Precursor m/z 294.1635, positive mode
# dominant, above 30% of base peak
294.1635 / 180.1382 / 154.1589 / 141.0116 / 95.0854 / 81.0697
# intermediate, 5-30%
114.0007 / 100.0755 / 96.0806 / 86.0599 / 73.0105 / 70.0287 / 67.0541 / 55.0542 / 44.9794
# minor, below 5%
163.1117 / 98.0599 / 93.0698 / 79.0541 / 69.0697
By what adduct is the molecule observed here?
[M+H]+
Identify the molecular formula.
C15H23N3OS
Fragmentation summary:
180.1382 C11H18NO+; 154.1589 C10H20N+; 141.0116 C5H5N2OS+; 95.0854 C7H11+; 86.0599 C4H8NO+; 81.0697 C6H9+; 67.0541 C5H7+; 55.0542 C4H7+
Which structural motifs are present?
urea, piperidine, thiazole
Top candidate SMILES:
c1(NC(=O)N2CCCC3(CCCCC3)C2)nc(C)cs1
MS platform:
Orbitrap ID-X, MSn scans merged into one pseudo-MS2
CE:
merged NCE 20/30/40/60
